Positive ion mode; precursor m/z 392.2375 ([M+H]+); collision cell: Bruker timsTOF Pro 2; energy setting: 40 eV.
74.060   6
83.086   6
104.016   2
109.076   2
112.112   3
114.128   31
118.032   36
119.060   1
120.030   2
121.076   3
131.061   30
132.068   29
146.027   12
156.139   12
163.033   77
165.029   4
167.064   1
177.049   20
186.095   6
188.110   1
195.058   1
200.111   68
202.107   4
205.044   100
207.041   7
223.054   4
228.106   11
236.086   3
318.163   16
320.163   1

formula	C21H33N3O2S
fragments	205.044 C10H9N2OS+; 200.111 C10H18NOS+; 177.049 C9H9N2S+; 163.033 C8H7N2S+; 132.068 C8H8N2+; 131.061 C8H7N2+; 118.032 C4H8NOS+; 114.128 C7H16N+
groups	amide, aniline nitrogen, thioether, benzene ring
smiles	CN(C(=O)CSCC(=O)Nc1ccccc1NC(C)(C)C)C1CCCCC1
name	2-[({[2-(tert-butylamino)phenyl]carbamoyl}methyl)sulfanyl]-N-cyclohexyl-N-methylacetamide
